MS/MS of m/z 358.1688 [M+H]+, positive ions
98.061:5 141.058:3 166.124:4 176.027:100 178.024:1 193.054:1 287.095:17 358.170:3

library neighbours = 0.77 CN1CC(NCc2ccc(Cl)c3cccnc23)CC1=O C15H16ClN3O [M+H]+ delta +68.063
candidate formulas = C20H24ClN3O (+2.1 ppm), C18H29ClNO2P (-2.6 ppm), C23H20FN3 (-7.3 ppm); 51 CHNOPSFCl formulas within 10 ppm
formula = C20H24ClN3O
fragments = 287.095 C16H16ClN2O+; 176.027 C10H7ClN+; 98.061 C5H8NO+
smiles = O=C(C1CCC(NCc2cc(Cl)cc3cccnc23)C1)N1CCCC1
instrument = Bruker timsTOF Pro 2
collision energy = 40 eV
ccs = 188.9
